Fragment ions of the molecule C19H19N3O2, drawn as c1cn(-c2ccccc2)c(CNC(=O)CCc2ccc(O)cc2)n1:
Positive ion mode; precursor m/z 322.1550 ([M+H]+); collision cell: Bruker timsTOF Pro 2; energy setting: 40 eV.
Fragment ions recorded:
107.050/63 | 130.066/72 | 156.069/59 | 157.077/999
CCS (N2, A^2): 171.5
